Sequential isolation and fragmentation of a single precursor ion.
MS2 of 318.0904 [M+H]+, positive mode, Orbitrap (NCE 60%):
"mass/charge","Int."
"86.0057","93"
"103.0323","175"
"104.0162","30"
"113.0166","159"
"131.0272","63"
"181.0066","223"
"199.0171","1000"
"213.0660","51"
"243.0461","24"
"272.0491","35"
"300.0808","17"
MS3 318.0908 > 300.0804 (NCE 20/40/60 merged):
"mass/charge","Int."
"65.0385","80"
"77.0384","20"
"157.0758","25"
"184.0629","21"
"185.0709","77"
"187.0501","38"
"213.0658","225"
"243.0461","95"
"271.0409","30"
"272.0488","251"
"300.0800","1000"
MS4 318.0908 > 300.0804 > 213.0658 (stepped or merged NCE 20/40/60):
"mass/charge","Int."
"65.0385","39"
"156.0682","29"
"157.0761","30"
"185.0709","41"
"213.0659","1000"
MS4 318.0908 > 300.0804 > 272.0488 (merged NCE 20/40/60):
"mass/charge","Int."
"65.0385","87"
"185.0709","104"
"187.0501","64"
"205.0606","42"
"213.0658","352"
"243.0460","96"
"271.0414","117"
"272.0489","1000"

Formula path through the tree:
C15H16N3O3S+ -(H2O)-> C15H14N3O2S+ -(C2H4)-> C13H10N3O2S+
- What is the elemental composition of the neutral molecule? C15H15N3O3S
- Structure, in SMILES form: CCOc1ccc(NC(=O)c2cnc3n(c2=O)CCS3)cc1
